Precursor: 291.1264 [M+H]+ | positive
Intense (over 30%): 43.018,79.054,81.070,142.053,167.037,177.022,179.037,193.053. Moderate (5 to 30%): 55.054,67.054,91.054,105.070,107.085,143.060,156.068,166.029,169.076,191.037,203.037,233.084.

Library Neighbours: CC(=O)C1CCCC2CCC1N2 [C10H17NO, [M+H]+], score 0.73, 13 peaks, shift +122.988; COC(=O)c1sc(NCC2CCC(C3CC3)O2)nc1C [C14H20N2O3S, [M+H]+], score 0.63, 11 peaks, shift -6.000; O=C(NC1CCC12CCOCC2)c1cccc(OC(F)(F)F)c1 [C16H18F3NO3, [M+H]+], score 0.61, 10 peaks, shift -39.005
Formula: C16H19ClN2O
Smiles: Cc1c(N2C3CCC2CC(C)(O)C3)ccc(C#N)c1Cl
Instrument: Orbitrap ID-X
Collision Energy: 60% (normalized)
